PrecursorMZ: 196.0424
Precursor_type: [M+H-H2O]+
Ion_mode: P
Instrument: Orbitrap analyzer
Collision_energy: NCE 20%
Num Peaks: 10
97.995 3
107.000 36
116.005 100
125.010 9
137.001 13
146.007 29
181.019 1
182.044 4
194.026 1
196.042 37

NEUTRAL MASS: 213.0460
FORMULA: C9H11NO3S
GROUPS: carboxylic acid; thiazole
SMILES: Cc1nc(C2CCCO2)sc1C(=O)O
